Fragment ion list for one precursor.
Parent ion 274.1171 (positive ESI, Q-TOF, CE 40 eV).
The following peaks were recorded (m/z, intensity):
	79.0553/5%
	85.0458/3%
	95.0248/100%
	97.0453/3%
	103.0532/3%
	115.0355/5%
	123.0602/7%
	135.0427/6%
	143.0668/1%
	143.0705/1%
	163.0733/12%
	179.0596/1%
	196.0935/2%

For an [M+H-H2O]+ ion, the uncharged species has mass 274.1171 + 17.0033 = 291.1204 Da.
23 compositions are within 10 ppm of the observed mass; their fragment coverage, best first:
C12H16F3N3O2 +3.2 ppm, 98%
C11H18FN3O5 -9.1 ppm, 94%
C8H18N7O3P -1.7 ppm, 92%
C7H19F2N5O3S +9.3 ppm, 91%
Anyone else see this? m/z 115.0355 fits C6H5F2+ from C12H16F3N3O2 but nothing from C11H18FN3O5.
C12H16F3N3O2 was retained as the molecular formula: +3.2 ppm, RDBE 5, best fragment agreement.
Fragment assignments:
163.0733 C8H10F3+, loss of C4H5N3O
135.0427 C6H6F3+, loss of C6H9N3O
115.0355 C6H5F2+, loss of C6H10FN3O
95.0248 C4H3N2O+, loss of C8H12F3N
Substructure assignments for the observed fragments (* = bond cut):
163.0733 *CC1(*)CCCC(C(F)(F)F)C1
135.0427 *CCCC(C*)C(F)(F)F
95.0248 *C(=O)c1cc[nH]n1
The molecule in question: N-{[1-hydroxy-3-(trifluoromethyl)cyclohexyl]methyl}-1H-pyrazole-3-carboxamide (C12H16F3N3O2), SMILES O=C(NCC1(O)CCCC(C(F)(F)F)C1)c1cc[nH]n1.
Stereochemical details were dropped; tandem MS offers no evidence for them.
